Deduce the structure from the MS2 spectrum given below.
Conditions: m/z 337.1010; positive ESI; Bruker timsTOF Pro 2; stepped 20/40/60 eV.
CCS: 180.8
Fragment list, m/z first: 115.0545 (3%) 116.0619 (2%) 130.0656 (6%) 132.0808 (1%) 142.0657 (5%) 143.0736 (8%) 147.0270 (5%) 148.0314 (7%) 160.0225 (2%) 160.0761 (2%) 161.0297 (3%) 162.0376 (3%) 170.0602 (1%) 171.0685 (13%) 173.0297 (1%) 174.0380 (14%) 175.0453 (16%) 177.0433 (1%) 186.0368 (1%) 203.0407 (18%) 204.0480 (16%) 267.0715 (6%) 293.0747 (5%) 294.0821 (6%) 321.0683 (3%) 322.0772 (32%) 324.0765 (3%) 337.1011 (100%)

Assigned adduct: [M+H]+. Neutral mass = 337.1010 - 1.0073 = 336.0937 Da.
Accurate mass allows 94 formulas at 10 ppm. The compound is C19H16N2O2S (+1.4 ppm, 13 rings plus double bonds).
Main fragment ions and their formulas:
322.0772 C18H14N2O2S+, loss of a methyl radical (CH3)
294.0821 C17H14N2OS+, loss of C2H3O
293.0747 C17H13N2OS+, loss of C2H4O
267.0715 C16H13NOS+, loss of C3H4NO
175.0453 C10H9NS+, loss of C9H8NO2
174.0380 C10H8NS+, loss of C9H9NO2
130.0656 C9H8N+, loss of C10H9NO2S
Here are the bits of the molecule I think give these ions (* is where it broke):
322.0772 *Oc1ccccc1-c1nc(-c2ccc3c(c2)CCC(=O)N3)cs1
294.0821 *Cc1cc(-c2csc(-c3ccccc3OC)n2)ccc1N*
293.0747 *Cc1cc(-c2csc(-c3ccccc3OC)n2)ccc1N*
267.0715 *c1ccc(-c2csc(-c3ccccc3OC)n2)cc1*
Taken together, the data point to c1cc(-c2csc(-c3ccccc3OC)n2)cc2c1NC(=O)CC2 (C19H16N2O2S).
